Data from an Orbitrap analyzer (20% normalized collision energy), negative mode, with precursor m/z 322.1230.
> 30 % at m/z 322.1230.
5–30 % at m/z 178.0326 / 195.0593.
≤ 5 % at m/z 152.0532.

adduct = [M-H]-
formula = C15H21N3O3S
fragments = 195.0593 C9H11N2OS-; 178.0326 C9H8NOS-; 152.0532 C8H10NS-
smiles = NC(=O)c1c(NC(=O)CN2CCOCC2)sc2c1CCCC2
